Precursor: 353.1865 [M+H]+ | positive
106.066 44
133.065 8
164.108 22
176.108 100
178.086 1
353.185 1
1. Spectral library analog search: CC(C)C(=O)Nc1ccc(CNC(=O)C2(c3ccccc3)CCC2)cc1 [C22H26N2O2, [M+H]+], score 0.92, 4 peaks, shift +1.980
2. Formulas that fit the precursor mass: C21H24N2O3 (+1.5 ppm), C17H20N8O (+9.1 ppm), C8H24ClF3N10 (-9.6 ppm); 49 CHNOPSFCl formulas within 10 ppm
3. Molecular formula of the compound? C21H24N2O3
4. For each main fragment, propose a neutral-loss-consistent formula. 176.108 C11H14NO+; 164.108 C10H14NO+; 133.065 C9H9O+; 106.066 C7H8N+
5. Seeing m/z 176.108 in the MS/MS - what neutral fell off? C10H11NO2
6. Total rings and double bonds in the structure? 11
7. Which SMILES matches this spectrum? CC(C)C(=O)Nc1ccc(CNC(=O)C2OCCc3ccccc32)cc1
8. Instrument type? Bruker timsTOF Pro 2
9. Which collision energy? 20 eV
10. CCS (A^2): 192.1
